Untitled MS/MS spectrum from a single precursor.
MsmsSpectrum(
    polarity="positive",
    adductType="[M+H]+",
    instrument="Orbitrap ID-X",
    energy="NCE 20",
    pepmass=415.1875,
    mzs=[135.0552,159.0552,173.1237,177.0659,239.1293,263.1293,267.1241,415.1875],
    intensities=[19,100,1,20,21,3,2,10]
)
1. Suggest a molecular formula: C23H22N6O2
2. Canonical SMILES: Cc1cc(NC(=O)c2nn(C)c3ccccc23)ccc1NC(=O)c1cnn2c1CCC2
